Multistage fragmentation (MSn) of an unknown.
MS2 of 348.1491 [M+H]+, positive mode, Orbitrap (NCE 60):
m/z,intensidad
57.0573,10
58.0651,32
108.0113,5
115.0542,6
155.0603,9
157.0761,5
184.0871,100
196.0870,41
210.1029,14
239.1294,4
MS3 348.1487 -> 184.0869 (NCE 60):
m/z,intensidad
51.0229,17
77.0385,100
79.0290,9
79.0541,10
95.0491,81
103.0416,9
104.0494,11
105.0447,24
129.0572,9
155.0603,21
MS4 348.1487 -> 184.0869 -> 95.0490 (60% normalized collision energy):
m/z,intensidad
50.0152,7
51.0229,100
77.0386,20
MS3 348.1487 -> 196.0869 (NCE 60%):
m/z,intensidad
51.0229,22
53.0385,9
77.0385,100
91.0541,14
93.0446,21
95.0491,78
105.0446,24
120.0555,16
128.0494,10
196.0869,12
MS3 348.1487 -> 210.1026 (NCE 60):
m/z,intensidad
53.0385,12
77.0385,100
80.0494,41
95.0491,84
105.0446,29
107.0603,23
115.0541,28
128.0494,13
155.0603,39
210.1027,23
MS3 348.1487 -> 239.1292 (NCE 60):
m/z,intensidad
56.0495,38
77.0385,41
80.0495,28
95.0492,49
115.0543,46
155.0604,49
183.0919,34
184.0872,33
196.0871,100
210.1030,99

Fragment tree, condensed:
C16H22N5O2S+ -(C5H12N2O2S)-> C11H10N3+
C16H22N5O2S+ -(C4H12N2O2S)-> C12H10N3+
C16H22N5O2S+ -(C3H10N2O2S)-> C13H12N3+
C16H22N5O2S+ -(C2H7NO2S)-> C14H15N4+
- Neutral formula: C16H21N5O2S
- Proposed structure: c1cc(-c2ccccc2)nnc1N1CC(N(C)S(=O)(=O)N(C)C)C1
